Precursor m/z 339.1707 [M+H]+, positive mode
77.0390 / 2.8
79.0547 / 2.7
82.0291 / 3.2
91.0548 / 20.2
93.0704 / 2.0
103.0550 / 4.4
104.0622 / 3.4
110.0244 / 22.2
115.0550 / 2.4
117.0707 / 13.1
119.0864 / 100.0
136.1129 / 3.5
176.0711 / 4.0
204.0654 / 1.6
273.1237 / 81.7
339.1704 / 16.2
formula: C20H22N2O3
diagnostic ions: 91.0548 = benzyl/tropylium, 77.0390 = phenyl
smiles: Cc1ccc(CCNC(=O)CN2C(=O)C3C4C=CC(C4)C3C2=O)cc1
instrument: Bruker timsTOF Pro 2
collision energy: stepped 20/40/60 eV
ccs: 180.6
